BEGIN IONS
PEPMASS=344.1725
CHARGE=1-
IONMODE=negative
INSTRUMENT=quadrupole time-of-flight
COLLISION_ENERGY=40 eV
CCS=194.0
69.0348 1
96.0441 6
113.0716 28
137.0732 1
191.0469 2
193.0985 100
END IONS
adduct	[M-H]-
formula	C17H23N5O3
groups	amide; urea; pyrrolidine; furan; pyrazole
smiles	o1cccc1CNC(=O)C1CCCN1C(=O)Nc1cc(CC)nn1C
name	N1-(3-ethyl-1-methyl-1H-pyrazol-5-yl)-N2-[(furan-2-yl)methyl]pyrrolidine-1,2-dicarboxamide
